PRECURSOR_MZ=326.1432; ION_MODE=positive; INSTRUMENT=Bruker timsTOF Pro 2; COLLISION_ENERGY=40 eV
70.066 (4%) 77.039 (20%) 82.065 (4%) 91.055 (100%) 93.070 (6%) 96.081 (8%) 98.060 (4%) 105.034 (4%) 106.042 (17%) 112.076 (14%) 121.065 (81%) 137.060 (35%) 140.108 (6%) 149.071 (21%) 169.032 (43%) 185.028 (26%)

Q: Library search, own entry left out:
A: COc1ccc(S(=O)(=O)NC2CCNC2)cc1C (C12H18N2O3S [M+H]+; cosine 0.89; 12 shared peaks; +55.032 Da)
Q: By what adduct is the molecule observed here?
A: [M+H]+
Q: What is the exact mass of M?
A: 325.1348
Q: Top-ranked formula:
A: C16H23NO4S
Q: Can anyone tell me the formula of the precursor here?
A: C16H24NO4S+
Q: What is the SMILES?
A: COc1ccc(S(=O)(=O)N(CC2CCOC2)C2CC2)cc1C
